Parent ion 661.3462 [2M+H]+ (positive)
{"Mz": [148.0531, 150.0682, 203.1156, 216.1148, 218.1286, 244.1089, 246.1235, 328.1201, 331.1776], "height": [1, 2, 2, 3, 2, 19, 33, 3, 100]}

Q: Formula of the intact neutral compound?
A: C17H22N4O3
Q: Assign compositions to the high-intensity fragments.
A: 331.1776 C17H23N4O3+; 246.1235 C13H16N3O2+; 244.1089 C13H14N3O2+
Q: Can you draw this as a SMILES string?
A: CC(c1nc(-c2cc(CN3CCOCC3)c[nH]c2=O)no1)C1CC1
Q: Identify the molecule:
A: 3-[5-(1-cyclopropylethyl)-1,2,4-oxadiazol-3-yl]-5-[(morpholin-4-yl)methyl]-1,2-dihydropyridin-2-one
Q: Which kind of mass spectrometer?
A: Bruker timsTOF Pro 2
Q: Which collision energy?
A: 20/40/60 eV combined
Q: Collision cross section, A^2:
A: 248.0
